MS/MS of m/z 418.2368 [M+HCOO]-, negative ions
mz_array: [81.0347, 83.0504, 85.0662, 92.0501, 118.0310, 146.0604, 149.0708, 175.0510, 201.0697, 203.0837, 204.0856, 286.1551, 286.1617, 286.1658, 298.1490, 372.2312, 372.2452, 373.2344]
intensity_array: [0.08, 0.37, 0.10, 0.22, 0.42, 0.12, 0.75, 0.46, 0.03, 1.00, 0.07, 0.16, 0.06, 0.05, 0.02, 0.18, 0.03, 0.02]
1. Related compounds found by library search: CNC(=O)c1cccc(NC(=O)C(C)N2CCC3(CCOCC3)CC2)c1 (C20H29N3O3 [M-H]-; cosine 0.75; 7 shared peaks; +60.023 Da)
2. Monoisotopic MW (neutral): 373.2365
3. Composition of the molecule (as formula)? C21H31N3O3
4. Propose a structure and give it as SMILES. c1(NC(=O)C(C)N2CCC(OC3CCCC3)CC2)cccc(C(=O)NC)c1
5. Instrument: Bruker timsTOF Pro 2
6. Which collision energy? 60 eV
7. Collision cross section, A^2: 214.2
